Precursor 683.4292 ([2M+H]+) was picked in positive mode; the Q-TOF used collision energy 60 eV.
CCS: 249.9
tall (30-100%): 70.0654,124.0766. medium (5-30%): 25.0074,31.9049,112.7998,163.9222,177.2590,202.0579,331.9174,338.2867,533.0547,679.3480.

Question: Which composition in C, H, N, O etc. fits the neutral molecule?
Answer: C20H27N3O2
Question: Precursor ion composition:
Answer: C40H55N6O4+
Question: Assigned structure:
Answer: Cc1ccc(C)c(C2CCCN2C(=O)NCc2cc(C(C)C)no2)c1
